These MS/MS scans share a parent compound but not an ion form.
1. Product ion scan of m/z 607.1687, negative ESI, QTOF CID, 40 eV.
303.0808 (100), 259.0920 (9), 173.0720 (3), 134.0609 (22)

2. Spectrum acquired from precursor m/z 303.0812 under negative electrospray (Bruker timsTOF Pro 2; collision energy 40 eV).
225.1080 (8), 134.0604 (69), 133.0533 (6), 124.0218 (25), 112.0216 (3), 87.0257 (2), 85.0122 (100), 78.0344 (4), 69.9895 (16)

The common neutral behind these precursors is 304.0880 from 607.1687 as [2M-H]-; 304.0885 from 303.0812 as [M-H]-.
{"formula": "C15H16N2O3S", "fragments": "from the [2M-H]- precursor, 303.0808 C15H15N2O3S-; 259.0920 C14H15N2OS-; 134.0609 C8H8NO-", "smiles": "Cc1cc(C(=O)O)cc(C(=O)NCc2nc(C)c(C)s2)c1", "name": "3-{[(4,5-dimethyl-1,3-thiazol-2-yl)methyl]carbamoyl}-5-methylbenzoic acid"}
